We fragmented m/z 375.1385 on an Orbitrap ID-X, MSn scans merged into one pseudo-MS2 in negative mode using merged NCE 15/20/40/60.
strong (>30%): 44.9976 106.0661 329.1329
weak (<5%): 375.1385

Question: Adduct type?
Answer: [M+HCOO]-
Question: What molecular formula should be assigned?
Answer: C18H22N2O2S
Question: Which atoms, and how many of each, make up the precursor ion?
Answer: C19H23N2O4S-
Question: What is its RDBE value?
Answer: 9
Question: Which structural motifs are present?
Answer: urea, benzene ring, thiophene
Question: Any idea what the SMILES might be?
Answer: Cc1ccccc1NC(=O)NCC1(c2cccs2)CCOCC1
